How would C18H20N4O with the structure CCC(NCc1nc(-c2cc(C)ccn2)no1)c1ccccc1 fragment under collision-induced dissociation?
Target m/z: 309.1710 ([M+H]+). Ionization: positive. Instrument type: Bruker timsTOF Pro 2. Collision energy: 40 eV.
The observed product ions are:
ions:
  - [91.0549, 1.00]
  - [92.0501, 0.07]
  - [119.0611, 0.05]
  - [134.0724, 0.08]
  - [135.0544, 0.05]
  - [162.0652, 0.23]
  - [163.0549, 0.05]
